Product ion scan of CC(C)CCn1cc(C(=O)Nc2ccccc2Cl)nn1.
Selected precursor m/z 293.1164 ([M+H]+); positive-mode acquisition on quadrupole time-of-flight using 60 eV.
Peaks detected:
75.024, 17 C6H3+; 89.039, 20; 90.047, 15; 99.000, 12; 104.050, 34 C7H6N+; 111.000, 48 C6H4Cl+; 116.049, 20; 117.058, 100; 123.000, 18; 125.016, 12 C7H6Cl+; 128.050, 13; 130.065, 14; 131.061, 18; 132.068, 13; 133.053, 36; 138.011, 30 C7H5ClN+; 144.068, 15; 150.011, 20; 179.038, 85
